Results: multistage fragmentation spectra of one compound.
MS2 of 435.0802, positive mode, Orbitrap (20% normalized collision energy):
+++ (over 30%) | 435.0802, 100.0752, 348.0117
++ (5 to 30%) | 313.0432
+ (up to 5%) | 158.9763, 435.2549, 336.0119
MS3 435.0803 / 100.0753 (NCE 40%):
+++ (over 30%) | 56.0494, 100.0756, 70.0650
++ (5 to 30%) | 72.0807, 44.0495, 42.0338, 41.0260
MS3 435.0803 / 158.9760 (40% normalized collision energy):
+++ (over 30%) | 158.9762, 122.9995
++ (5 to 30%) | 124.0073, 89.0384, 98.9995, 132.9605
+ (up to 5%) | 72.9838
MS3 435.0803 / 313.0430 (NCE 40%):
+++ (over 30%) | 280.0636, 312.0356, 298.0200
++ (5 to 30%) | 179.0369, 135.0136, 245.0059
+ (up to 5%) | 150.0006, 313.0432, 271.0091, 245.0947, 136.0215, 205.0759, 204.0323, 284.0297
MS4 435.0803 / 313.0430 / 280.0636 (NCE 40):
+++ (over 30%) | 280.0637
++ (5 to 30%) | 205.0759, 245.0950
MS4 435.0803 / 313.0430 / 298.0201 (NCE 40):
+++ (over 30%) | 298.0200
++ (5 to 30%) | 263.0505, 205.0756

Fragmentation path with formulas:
C20H21Cl2N4OS+, minus C15H11Cl2N3S gives C5H10NO+
C20H21Cl2N4OS+, minus C13H16N4OS gives C7H5Cl2+
1. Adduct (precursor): [M+H]+
2. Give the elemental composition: C20H20Cl2N4OS
3. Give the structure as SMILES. Clc1cccc(Cl)c1CSc1nnc(CN2CCOCC2)n1-c1ccccc1
